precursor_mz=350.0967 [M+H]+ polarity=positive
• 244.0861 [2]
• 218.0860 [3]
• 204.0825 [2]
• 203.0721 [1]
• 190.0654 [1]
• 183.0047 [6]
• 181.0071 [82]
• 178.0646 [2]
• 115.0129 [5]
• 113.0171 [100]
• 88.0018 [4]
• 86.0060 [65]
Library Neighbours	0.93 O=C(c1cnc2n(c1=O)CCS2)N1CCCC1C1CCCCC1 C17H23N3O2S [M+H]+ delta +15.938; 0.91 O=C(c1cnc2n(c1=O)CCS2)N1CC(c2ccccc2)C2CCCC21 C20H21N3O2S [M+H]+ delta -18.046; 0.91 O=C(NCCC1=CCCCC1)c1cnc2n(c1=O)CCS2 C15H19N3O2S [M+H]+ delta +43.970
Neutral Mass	349.0885
Formula	C19H15N3O2S
Fragments	181.0071 C7H5N2O2S+; 113.0171 C4H5N2S+
Smiles	O=C(Nc1ccccc1-c1ccccc1)c1cnc2n(c1=O)CCS2
Instrument	Bruker timsTOF Pro 2
Collision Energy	60 eV
Ccs	179.0
